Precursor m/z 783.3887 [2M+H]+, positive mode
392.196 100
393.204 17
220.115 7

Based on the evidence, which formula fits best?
C23H25N3O3
Functional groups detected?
carboxylic acid; amide; tertiary amine; benzene ring; indole; pyrrolidine
Inferred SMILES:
O=C(CN1CCCC1C(=O)O)NCC(c1ccccc1)c1c[nH]c2ccccc12
Instrument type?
Bruker timsTOF Pro 2
Which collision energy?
20 eV
CCS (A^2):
272.6
